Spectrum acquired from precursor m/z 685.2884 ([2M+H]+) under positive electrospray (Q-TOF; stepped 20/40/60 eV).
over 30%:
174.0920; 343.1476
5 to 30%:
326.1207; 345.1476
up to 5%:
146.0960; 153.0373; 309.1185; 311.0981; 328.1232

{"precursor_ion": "C38H45N4O4S2+", "formula": "C19H22N2O2S", "smiles": "CS(=O)c1ccc(CNCc2cccc(N3CCCC3=O)c2)cc1"}
